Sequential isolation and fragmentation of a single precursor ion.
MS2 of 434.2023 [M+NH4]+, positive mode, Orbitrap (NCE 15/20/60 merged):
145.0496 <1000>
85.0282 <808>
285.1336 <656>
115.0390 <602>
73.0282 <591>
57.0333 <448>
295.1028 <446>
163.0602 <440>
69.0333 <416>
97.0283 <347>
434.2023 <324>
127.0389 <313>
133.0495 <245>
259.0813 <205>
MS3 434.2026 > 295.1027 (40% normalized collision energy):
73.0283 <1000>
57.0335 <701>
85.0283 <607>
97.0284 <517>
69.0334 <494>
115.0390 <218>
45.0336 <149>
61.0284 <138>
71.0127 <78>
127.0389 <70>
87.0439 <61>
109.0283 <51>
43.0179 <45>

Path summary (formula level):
C19H32NO10+ -(C8H13NO)-> C11H19O9+
FORMULA	C19H28O10
NAME	Phenethyl 2-O-(beta-D-xylopyranosyl)-beta-D-glucopyranoside
SMILES	C(O)C1OC(OCCc2ccccc2)C(OC2OCC(O)C(O)C2O)C(O)C1O
